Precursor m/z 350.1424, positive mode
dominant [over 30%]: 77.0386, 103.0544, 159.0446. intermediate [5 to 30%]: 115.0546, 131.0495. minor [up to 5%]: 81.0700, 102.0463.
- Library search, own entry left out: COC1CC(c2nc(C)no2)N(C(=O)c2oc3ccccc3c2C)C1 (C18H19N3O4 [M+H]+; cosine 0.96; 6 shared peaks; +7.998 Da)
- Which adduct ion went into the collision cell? [M+H]+
- What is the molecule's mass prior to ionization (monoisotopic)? 349.1348
- Candidate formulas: C18H23NO4S (+1.0 ppm), C10H19N7O7 (+1.5 ppm), C14H22F2N3O3P (-4.5 ppm), C12H26Cl2FN3O3 (+4.6 ppm), C15H27NO4S2 (-8.7 ppm); 62 CHNOPSFCl formulas within 10 ppm
- State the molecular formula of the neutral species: C18H23NO4S
- What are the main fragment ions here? 159.0446 C10H7O2+, 103.0544 C8H7+, 77.0386 C6H5+
- Can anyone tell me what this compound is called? N-(2-methanesulfonylcyclohexyl)-N,3-dimethyl-1-benzofuran-2-carboxamide
- Which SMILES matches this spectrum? Cc1c(C(=O)N(C)C2CCCCC2S(C)(=O)=O)oc2ccccc12
- MS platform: Bruker timsTOF Pro 2
- Energy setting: 60 eV
- Collision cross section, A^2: 177.9
